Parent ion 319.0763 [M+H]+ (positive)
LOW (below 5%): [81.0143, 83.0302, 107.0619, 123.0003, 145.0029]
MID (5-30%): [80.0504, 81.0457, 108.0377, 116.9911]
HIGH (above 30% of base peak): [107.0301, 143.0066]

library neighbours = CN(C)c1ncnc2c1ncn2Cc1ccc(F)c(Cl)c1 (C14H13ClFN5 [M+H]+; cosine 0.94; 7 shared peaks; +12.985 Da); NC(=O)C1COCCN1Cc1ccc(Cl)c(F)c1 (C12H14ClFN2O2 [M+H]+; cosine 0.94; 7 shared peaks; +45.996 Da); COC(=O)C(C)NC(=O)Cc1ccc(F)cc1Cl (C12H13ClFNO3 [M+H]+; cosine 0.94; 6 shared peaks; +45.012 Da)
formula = C15H12ClFN4O
fragments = 143.0066 C7H5ClF+, 108.0377 C7H5F+, 107.0301 C7H4F+
smiles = Fc1ccc(Cc2noc(C3(n4cccn4)CC3)n2)cc1Cl
instrument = Bruker timsTOF Pro 2
collision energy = 60 eV
ccs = 170.3
